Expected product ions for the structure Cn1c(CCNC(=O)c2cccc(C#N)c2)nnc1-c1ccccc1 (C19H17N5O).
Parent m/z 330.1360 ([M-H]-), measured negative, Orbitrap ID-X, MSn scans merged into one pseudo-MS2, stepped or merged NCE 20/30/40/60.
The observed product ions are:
big peaks: 330.1363; 157.0645; 41.9983; 145.0402; 172.0876 | mid-size peaks: 102.0347
